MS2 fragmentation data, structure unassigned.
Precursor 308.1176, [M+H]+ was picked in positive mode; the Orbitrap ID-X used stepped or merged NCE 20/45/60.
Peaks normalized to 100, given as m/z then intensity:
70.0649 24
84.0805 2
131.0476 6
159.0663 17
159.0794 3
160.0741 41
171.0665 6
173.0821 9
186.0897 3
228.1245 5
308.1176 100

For [M+H]+ the neutral molecule weighs 308.1176 - 1.0073 = 307.1103.
Entry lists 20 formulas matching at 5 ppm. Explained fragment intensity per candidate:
C13H17N5O2S +0.1 ppm, 100%
C11H11F2N9 -0.7 ppm, 96%
C13H14F5N3 -1.5 ppm, 96%
C8H17F4N5OS +4.3 ppm, 81%
C8H12F3N9O -4.5 ppm, 85%
m/z 228.1245: C12H14N5+ (C13H17N5O2S); unassigned (C11H11F2N9).
Result: C13H17N5O2S explains the most MS/MS signal at +0.1 ppm, RDBE 8.
Peak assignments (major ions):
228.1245 C12H14N5+, loss of CH4O2S
173.0821 C9H9N4+, loss of C4H9NO2S
171.0665 C9H7N4+, loss of C4H11NO2S
160.0741 C8H8N4+, loss of C5H10NO2S
159.0663 C8H7N4+, loss of C5H11NO2S
131.0476 C7H5N3+, loss of C6H13N2O2S
70.0649 C4H8N+, loss of C9H10N4O2S; pyrrolinium (proline/pyrrolidine immonium)
Which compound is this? N-methyl-N-(1-{pyrido[2,3-d]pyrimidin-4-yl}pyrrolidin-3-yl)methanesulfonamide, C13H17N5O2S, SMILES CN(C1CCN(c2ncnc3ncccc23)C1)S(C)(=O)=O.
Why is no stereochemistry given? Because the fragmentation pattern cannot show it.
